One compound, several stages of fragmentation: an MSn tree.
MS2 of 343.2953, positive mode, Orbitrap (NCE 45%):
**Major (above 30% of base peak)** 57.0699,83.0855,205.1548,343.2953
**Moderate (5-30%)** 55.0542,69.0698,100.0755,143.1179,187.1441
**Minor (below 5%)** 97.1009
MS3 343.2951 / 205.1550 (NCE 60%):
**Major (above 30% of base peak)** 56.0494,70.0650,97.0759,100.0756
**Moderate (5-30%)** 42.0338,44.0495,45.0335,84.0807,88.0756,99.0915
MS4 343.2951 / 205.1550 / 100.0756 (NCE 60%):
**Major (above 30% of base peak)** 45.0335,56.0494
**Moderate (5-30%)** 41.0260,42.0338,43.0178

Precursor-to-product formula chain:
C19H39N2O3+, minus C10H18 gives C9H21N2O3+, minus C4H11NO2 gives C5H10NO+
1. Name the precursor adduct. [M+H]+
2. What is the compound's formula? C19H38N2O3
3. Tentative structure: CC(C)(C)C1CCC(OCC(O)CN2CCN(CCO)CC2)CC1
